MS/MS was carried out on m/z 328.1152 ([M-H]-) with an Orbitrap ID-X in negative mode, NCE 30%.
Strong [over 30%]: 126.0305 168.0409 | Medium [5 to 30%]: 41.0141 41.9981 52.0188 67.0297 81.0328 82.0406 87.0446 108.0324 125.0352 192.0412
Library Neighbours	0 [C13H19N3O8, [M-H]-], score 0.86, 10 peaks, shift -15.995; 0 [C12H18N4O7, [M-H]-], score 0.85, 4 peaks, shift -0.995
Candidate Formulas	C9H15F4N7O2 (+0.4 ppm), C13H19N3O7 (+0.5 ppm), C10H19F3N5O2P (-1.1 ppm); 25 CHNOPSFCl formulas within 5 ppm
Formula	C13H19N3O7
Precursor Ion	C13H18N3O7-
Fragments	168.0409 C6H6N3O3-; 126.0305 C4H4N3O2-; 125.0352 C5H5N2O2-; 108.0324 C5H4N2O-; 87.0446 C4H7O2-; 82.0406 C3H4N3-; 67.0297 C3H3N2-; 41.9981 CNO-
Class	Nucleosides, nucleotides, and analogues / Pyrimidine nucleosides
Smiles	ONc1ccn(C2OC(COC(=O)C(C)C)C(O)C2O)c(=O)n1
